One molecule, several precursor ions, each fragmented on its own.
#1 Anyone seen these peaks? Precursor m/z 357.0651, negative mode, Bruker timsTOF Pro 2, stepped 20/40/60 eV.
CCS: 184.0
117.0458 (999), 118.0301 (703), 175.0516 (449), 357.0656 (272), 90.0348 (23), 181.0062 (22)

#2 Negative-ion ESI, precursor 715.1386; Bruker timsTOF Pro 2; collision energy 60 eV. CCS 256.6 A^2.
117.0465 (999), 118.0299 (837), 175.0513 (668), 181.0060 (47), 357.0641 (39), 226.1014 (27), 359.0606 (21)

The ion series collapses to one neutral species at 358.0724 from 357.0651 as [M-H]-, 358.0729 from 715.1386 as [2M-H]-.
Which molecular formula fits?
C18H15ClN2O4
Label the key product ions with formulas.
from the [M-H]- precursor, 175.0516 C9H7N2O2-, 118.0301 C7H4NO-
Structure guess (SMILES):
N#Cc1ccc(OCC(=O)NC(CC(=O)O)c2ccccc2Cl)cc1
State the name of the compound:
3-(2-chlorophenyl)-3-[2-(4-cyanophenoxy)acetamido]propanoic acid
